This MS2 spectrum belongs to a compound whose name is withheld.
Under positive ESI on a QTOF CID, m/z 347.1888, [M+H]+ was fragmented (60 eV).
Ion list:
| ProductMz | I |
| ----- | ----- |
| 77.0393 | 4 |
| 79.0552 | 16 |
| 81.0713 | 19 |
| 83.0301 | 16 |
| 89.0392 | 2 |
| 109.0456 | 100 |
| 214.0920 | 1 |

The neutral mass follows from [M+H]+ as 347.1888 - 1.0073 = 346.1815 Da.
Filtering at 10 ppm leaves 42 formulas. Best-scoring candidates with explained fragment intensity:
C15H24F2N4O3 -0.4 ppm, 100%
C18H23FN4O2 +2.9 ppm, 100%
C13H21F3N8 -7.5 ppm, 100%
C23H23FN2 -8.7 ppm, 100%
The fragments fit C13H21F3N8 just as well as C18H23FN4O2, but the true formula is C18H23FN4O2 (+2.9 ppm, RDBE 9).
Main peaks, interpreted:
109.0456 C7H6F+, loss of C11H18N4O2; fluorobenzyl
81.0713 C6H9+, loss of C12H15FN4O2
Assign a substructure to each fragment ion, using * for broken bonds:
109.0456 *Cc1ccccc1F
81.0713 *CCC1(*)CCC1
Identified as O=C(Nc1nnn(Cc2ccccc2F)c1C)C1(CCOC)CCC1 (molecular formula C18H23FN4O2).
